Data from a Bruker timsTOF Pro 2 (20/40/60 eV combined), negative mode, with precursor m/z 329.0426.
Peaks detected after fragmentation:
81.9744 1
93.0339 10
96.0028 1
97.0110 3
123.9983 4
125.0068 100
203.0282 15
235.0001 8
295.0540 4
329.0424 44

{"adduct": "[M-H]-", "formula": "C16H14N2O2S2", "groups": "thioether; benzene ring; thiophene; pyrimidine", "smiles": "Cc1sc2nc(C3CSc4ccccc4O3)[nH]c(=O)c2c1C", "name": "2-(2,3-dihydro-1,4-benzoxathiin-2-yl)-5,6-dimethyl-3H,4H-thieno[2,3-d]pyrimidin-4-one"}
